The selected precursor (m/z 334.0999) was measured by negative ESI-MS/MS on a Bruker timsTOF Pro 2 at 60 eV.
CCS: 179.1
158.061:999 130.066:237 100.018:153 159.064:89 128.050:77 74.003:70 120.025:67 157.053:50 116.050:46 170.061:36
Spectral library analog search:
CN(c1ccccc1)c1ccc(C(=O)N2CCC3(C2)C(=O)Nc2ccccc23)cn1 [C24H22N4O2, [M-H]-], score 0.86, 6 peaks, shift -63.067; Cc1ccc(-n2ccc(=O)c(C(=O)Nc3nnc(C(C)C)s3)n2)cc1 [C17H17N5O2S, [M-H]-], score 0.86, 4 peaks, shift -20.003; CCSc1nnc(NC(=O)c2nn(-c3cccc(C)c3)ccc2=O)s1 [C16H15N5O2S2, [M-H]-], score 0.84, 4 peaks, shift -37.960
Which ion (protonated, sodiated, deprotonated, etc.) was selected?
[M-H]-
Which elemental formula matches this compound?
C19H14FN3O2
Interpreted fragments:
158.061 C10H8NO-, 130.066 C9H8N-, 128.050 C9H6N-, 120.025 C7H3FN-, 100.018 C7H2N-
Structural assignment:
N#Cc1cc(C(=O)N2CCC3(C2)C(=O)Nc2ccccc23)ccc1F
